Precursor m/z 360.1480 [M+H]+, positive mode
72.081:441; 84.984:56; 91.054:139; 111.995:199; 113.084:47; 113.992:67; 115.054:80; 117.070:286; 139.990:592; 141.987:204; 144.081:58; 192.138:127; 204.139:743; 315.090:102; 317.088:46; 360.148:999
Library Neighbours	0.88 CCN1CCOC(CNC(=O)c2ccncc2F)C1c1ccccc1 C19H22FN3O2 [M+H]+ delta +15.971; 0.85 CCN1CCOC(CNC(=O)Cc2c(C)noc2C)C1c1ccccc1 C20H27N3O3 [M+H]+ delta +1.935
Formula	C19H22ClN3O2
Fragments	315.090 C17H16ClN2O2+, 204.139 C13H18NO+, 192.138 C12H18NO+, 139.990 C6H3ClNO+, 117.070 C9H9+, 111.995 C5H3ClN+, 91.054 C7H7+, 72.081 C4H10N+
Diagnostic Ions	91.054 = benzyl/tropylium
Smiles	CCN1CCOC(CNC(=O)c2ccncc2Cl)C1c1ccccc1
Instrument	Bruker timsTOF Pro 2
Collision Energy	20/40/60 eV combined
Ccs	183.8
